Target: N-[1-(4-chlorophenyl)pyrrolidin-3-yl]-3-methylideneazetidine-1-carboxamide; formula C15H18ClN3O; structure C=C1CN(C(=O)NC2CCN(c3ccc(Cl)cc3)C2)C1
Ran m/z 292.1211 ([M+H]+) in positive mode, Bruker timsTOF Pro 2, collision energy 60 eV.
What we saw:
m/z 111.000[100] | 117.058[29] | 130.066[15] | 138.011[73] | 143.074[25] | 178.043[18] | 180.058[22].
Ion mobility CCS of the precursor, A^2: 168.4
